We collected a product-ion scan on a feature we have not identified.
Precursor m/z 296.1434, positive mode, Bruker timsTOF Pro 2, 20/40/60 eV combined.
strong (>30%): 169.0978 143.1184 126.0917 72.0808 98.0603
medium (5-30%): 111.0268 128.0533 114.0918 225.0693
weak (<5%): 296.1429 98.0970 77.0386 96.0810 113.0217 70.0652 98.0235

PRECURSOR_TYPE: [M+H]+. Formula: C14H21N3O2S. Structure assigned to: 1-[3-oxo-3-(pyrrolidin-1-yl)propyl]-3-[2-(thiophen-2-yl)ethyl]urea. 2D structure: O=C(NCCC(=O)N1CCCC1)NCCc1cccs1.
